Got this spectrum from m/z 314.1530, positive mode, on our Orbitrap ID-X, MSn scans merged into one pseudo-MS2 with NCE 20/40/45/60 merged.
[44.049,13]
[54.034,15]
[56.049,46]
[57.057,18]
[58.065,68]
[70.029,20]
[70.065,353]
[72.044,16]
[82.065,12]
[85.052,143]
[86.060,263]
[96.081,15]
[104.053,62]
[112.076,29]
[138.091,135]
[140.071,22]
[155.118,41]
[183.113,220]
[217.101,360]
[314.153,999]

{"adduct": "[M+H]+", "candidate_formulas": "C13H25ClFNO4 (+0.3 ppm), C14H23N3O3S (-0.9 ppm), C9H24ClN7OS (+1.8 ppm), C11H24FN3O4S (-4.6 ppm); 17 CHNOPSFCl formulas within 5 ppm", "formula": "C14H23N3O3S", "fragments": "217.101 C9H17N2O2S+; 86.060 C4H8NO+; 70.065 C4H8N+", "groups": "amide; lactam; tertiary amine; thioether; morpholine", "smiles": "S1CCN(C(=O)C2CN(C3CCCNC3=O)CCO2)CC1"}
